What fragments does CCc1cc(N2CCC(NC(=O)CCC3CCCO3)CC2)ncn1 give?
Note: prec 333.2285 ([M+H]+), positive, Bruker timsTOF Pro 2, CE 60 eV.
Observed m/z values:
strong (>30%): 136.088 [C7H10N3+]
medium (5-30%): 81.071 [C6H9+] 85.029 [C4H5O2+] 109.073 121.064 [C8H9O+] 124.088 [C6H10N3+] 150.103 [C8H12N3+] 162.104 [C9H12N3+] 190.135 [C11H16N3+] 207.161 [C11H19N4+]
weak (<5%): 79.056 [C6H7+] 80.051 [C5H6N+] 94.053 [C5H6N2+] 107.061 [C6H7N2+] 108.069 [C6H8N2+] 123.080 [C8H11O+] 127.076 [C7H11O2+] 148.087 [C8H10N3+] 175.111 [C12H15O+] 205.146 [C11H17N4+]
Ion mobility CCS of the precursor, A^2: 188.7
